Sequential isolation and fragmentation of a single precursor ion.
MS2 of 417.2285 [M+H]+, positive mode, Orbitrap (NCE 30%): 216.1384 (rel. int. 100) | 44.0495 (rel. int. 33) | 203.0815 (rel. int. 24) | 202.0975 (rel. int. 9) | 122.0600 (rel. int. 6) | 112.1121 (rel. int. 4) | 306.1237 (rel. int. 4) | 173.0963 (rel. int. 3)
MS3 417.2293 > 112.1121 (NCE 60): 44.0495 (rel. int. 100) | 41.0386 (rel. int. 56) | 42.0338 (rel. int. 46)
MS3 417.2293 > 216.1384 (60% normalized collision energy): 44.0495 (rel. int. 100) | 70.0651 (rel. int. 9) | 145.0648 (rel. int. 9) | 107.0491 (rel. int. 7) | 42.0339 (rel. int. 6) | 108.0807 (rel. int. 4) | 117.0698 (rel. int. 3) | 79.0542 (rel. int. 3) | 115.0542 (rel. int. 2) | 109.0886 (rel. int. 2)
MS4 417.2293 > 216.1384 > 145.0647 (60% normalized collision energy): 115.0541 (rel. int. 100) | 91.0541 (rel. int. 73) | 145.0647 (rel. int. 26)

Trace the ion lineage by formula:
C25H29N4O2+ -(C18H15N3O2)-> C7H14N+
C25H29N4O2+ -(C11H11N3O)-> C14H18NO+ -(C4H9N)-> C10H9O+
FORMULA: C25H28N4O2
SMILES: Cc1[nH]c(-c2ccccc2)nc1C(=O)NC1CC2(CCN(C)CC2)Oc2ccccc21
